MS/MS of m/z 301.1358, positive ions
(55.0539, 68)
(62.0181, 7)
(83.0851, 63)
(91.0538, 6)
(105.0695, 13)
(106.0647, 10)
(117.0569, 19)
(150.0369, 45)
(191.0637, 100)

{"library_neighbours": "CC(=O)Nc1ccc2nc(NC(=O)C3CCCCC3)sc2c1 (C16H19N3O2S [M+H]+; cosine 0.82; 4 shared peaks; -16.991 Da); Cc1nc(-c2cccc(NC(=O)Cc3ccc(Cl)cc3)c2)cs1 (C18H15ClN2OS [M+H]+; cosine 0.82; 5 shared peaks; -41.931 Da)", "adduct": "[M+H]+", "formula": "C17H20N2OS", "fragments": "191.0637 C10H11N2S+; 117.0569 C8H7N+; 106.0647 C7H8N+; 91.0538 C7H7+; 83.0851 C6H11+; 55.0539 C4H7+", "smiles": "c1sc(C)nc1-c1cccc(NC(=O)C2CCCCC2)c1", "instrument": "Orbitrap ID-X", "collision_energy": "NCE 60"}
